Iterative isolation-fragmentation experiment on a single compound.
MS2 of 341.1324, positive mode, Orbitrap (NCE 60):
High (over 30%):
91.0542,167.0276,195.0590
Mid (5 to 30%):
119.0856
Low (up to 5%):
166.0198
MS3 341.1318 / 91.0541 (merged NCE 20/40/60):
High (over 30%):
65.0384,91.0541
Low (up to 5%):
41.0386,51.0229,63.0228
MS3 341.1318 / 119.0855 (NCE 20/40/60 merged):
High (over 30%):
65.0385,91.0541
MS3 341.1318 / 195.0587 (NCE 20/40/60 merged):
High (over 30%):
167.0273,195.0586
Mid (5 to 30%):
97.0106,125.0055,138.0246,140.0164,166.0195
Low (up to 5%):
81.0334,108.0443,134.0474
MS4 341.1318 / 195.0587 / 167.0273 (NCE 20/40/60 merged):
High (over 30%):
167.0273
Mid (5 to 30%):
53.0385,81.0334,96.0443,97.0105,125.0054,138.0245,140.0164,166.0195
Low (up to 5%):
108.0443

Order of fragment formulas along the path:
C19H21N2O2S+, minus C12H14N2O2S gives C7H7+
C19H21N2O2S+, minus C10H10N2O2S gives C9H11+
C19H21N2O2S+, minus C10H10O gives C9H11N2OS+, minus C2H4 gives C7H7N2OS+
{"adduct": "[M+H]+", "formula": "C19H20N2O2S", "smiles": "CCOc1ccc2nc(NC(=O)C(CC)c3ccccc3)sc2c1"}
